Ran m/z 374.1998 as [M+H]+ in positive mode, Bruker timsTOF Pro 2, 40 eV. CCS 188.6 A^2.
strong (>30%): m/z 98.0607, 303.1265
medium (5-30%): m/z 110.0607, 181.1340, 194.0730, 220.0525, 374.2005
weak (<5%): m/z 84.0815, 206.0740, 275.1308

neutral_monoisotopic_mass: 373.1914. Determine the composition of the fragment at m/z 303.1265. C15H16FN4O2+. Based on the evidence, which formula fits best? C19H24FN5O2. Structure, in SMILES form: COc1ccc2c(NC3CCCN(C(=O)N4CCCC4)C3)ncnc2c1F. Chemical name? 8-fluoro-7-methoxy-N-[1-(pyrrolidine-1-carbonyl)piperidin-3-yl]quinazolin-4-amine.
